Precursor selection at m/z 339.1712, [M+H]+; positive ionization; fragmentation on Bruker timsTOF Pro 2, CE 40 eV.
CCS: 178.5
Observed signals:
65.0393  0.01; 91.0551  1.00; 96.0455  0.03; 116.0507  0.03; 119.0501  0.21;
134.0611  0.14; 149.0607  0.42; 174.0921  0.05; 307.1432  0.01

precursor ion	C20H23N2O3+
diagnostic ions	91.0551 = benzyl/tropylium
formula	C20H22N2O3
groups	amide; lactam; methoxy; benzene ring
smiles	COCc1ccccc1C(=O)NC1CC(=O)N(Cc2ccccc2)C1
name	N-(1-benzyl-5-oxopyrrolidin-3-yl)-2-(methoxymethyl)benzamide
